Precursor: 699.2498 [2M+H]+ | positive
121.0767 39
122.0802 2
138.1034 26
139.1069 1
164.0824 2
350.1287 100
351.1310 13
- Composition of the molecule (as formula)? C15H19N5O3S
- MS2 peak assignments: 138.1034 C7H12N3+, 121.0767 C7H9N2+
- Write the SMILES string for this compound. NS(=O)(=O)c1cccc(CNC(=O)NC2CCCc3cn[nH]c32)c1
- Which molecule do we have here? 1-[(3-sulfamoylphenyl)methyl]-3-(4,5,6,7-tetrahydro-1H-indazol-7-yl)urea
- MS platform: Bruker timsTOF Pro 2
- Which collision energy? 40 eV
- CCS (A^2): 235.1
